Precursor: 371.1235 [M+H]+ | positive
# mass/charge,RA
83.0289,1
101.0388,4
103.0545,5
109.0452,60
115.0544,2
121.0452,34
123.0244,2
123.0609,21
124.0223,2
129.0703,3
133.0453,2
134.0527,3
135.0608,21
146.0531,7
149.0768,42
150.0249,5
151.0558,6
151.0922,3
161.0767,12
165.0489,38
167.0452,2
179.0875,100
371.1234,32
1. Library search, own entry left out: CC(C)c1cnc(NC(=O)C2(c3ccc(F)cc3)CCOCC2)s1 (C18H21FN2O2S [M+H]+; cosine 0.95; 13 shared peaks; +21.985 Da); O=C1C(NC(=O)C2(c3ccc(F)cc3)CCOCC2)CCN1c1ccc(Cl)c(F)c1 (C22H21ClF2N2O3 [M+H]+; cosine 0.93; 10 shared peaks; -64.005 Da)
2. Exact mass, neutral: 370.1151
3. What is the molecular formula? C20H19FN2O2S
4. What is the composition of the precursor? C20H20FN2O2S+
5. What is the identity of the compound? N-(1,3-benzothiazol-2-yl)-4-(4-fluorophenyl)-N-methyloxane-4-carboxamide
6. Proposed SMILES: CN(C(=O)C1(c2ccc(F)cc2)CCOCC1)c1nc2ccccc2s1
7. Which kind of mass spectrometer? Bruker timsTOF Pro 2
8. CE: 20/40/60 eV combined
9. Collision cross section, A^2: 185.0
